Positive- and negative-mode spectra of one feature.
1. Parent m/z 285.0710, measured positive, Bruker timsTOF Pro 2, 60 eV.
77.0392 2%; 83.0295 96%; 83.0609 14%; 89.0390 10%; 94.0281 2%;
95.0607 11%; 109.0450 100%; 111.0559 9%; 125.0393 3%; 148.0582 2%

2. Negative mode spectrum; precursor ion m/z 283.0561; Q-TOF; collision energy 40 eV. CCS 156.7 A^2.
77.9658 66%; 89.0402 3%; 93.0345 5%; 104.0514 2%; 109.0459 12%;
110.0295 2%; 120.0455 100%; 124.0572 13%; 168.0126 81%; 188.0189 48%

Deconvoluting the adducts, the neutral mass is 284.0637 from 285.0710 as [M+H]+; 284.0634 from 283.0561 as [M-H]-.
Q: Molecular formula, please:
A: C12H13FN2O3S
Q: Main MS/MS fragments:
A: from the [M-H]- precursor, 188.0189 C7H7FNO2S-; 168.0126 C7H6NO2S-; 109.0459 C7H6F-; 89.0402 C7H5-; 77.9658 NO2S-
Q: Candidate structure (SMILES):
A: Cc1cccc(F)c1S(=O)(=O)NCCc1cnoc1
